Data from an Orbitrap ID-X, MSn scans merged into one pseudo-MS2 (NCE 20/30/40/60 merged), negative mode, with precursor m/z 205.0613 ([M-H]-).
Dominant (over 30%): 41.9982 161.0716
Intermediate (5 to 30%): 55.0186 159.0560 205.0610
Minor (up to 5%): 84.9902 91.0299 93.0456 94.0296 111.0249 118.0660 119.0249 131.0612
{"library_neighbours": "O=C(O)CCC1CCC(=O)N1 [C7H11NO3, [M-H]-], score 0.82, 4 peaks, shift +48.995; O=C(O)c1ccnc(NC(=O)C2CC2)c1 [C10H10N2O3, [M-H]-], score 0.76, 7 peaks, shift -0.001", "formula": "C10H10N2O3", "precursor_ion": "C10H9N2O3-", "fragments": "161.0716 C9H9N2O-; 159.0560 C9H7N2O-; 119.0249 C6H3N2O-; 55.0186 C3H3O-; 41.9982 CNO-", "rdbe": "7", "smiles": "CC1(C(=O)O)CC(=O)N=C2C=CC=CN21"}
